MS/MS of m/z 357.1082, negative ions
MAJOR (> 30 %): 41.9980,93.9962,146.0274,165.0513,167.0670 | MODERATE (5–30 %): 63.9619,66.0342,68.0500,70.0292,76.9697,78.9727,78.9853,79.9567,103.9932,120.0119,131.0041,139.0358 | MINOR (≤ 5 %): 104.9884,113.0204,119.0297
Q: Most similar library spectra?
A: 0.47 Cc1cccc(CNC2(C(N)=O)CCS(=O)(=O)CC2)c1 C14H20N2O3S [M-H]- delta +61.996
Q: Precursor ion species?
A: [M-H]-
Q: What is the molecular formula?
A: C16H20F2N2O3S
Q: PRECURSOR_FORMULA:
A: C16H19F2N2O3S-
Q: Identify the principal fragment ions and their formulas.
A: 167.0670 C10H9F2-, 165.0513 C10H7F2-, 146.0274 C5H8NO2S-, 139.0358 C8H5F2-, 103.9932 C3H4O2S-, 93.9962 CH4NO2S-, 78.9853 CH3O2S-, 41.9980 CNO-
Q: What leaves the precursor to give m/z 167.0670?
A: C6H10N2O3S
Q: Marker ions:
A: 41.9980 = cyanate
Q: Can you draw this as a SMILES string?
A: CC1(c2ccc(F)c(F)c2)CC1C(=O)NC1CC(NS(C)(=O)=O)C1
Q: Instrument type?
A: Orbitrap ID-X
Q: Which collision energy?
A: NCE 60%
